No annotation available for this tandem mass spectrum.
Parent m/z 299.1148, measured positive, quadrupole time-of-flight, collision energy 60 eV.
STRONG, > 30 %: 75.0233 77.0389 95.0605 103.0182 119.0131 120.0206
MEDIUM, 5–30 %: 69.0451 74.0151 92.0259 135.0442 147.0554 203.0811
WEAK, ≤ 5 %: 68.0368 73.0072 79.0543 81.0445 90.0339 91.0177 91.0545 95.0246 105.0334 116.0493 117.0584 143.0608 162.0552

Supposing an [M+H]+ ion, M works out to 299.1148 - 1.0073 = 298.1075 Da.
Tolerance 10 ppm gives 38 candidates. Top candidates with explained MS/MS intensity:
C12H15FN4O4 -0.7 ppm, 100%
C13H19N2O4P -2.4 ppm, 100%
C15H14N4O3 +3.1 ppm, 100%
C10H15ClN8O +6.0 ppm, 100%
C9H15N8O2P +6.6 ppm, 100%
Parsimony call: C15H14N4O3 (+3.1 ppm, RDBE 11) beats C12H15FN4O4, which covers the fragments equally but needs more heteroatom kinds.
Can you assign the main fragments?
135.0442 C8H7O2+, loss of C7H8N4O
119.0131 C7H3O2+, loss of C8H12N4O
103.0182 C7H3O+, loss of C8H12N4O2
95.0605 C5H7N2+, loss of C10H8N2O3
77.0389 C6H5+, loss of C9H10N4O3; phenyl
75.0233 C6H3+, loss of C9H12N4O3
69.0451 C3H5N2+, loss of C12H10N2O3
Cleaved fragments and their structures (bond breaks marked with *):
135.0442 *c1ccc(C(=O)OC)cc1
119.0131 *OC(=O)c1ccc(*)cc1
103.0182 *C(=O)c1ccc(*)cc1
95.0605 *C(C)n1ccnc1
Identified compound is methyl 4-{5-[1-(1H-imidazol-1-yl)ethyl]-1,2,4-oxadiazol-3-yl}benzoate; C15H14N4O3; COC(=O)c1ccc(-c2noc(C(C)n3ccnc3)n2)cc1
